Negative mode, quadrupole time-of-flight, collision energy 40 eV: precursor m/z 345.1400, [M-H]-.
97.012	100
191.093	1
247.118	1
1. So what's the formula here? C17H22N4O2S
2. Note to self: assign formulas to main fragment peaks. 97.012 C5H5S-
3. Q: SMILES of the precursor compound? c1(C)ccc(C(=O)NC2CCN(c3cc(C)nc(OC)n3)CC2)s1
